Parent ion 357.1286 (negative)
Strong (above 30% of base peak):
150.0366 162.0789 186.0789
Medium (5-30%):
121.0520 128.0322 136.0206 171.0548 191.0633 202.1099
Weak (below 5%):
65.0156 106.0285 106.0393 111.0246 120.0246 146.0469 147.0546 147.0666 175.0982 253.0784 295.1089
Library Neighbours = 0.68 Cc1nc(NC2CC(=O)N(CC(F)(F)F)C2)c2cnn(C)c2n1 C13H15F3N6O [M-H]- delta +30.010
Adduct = [M-H]-
Neutral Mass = 358.1354
Candidate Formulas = C17H16F2N6O (+1.4 ppm), C14H29Cl2N2O2P (+4.2 ppm), C11H27ClN6OS2 (-4.9 ppm), C11H19ClN10O2 (-6.2 ppm); 90 CHNOPSFCl formulas within 10 ppm
Formula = C17H16F2N6O
Fragments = 202.1099 C10H12N5-; 191.0633 C10H8FN2O-; 186.0789 C9H8N5-; 171.0548 C10H7N2O-; 162.0789 C7H8N5-; 150.0366 C8H5FNO-; 136.0206 C7H3FNO-; 128.0322 C6H4F2N-
Rdbe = 12
Smiles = C1C(Nc2nc(C)nc3c2cnn3C)CC(=O)N1c1c(F)cccc1F
Instrument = Bruker timsTOF Pro 2
Collision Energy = 40 eV
Ccs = 188.6
